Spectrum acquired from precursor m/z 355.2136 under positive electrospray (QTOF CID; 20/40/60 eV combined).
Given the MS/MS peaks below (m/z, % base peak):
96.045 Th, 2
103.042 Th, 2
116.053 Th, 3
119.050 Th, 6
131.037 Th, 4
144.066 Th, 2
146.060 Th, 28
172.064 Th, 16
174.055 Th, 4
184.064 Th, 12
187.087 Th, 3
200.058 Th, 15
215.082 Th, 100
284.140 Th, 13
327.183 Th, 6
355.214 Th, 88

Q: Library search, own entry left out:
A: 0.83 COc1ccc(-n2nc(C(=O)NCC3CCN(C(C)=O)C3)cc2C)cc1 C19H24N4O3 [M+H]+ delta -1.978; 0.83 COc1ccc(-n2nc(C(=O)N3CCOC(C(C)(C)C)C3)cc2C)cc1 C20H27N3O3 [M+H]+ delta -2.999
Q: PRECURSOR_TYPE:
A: [M+H]+
Q: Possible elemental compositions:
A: C13H26N10S (+0.2 ppm), C17H27FN4O3 (-1.1 ppm), C20H26N4O2 (+2.1 ppm), C16H32ClFN2O3 (-6.3 ppm); 39 CHNOPSFCl formulas within 10 ppm
Q: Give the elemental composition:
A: C20H26N4O2
Q: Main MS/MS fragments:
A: 284.140 C16H18N3O2+; 215.082 C12H11N2O2+; 200.058 C11H8N2O2+; 184.064 C11H8N2O+; 172.064 C10H8N2O+
Q: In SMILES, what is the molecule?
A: COc1ccc(-n2nc(C(=O)N3CCC(N4CCCC4)C3)cc2C)cc1
